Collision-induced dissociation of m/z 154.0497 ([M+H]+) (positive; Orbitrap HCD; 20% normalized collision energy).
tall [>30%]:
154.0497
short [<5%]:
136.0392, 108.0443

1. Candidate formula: C7H7NO3
2. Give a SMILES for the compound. Cc1cc(C(=O)O)cc(=O)[nH]1
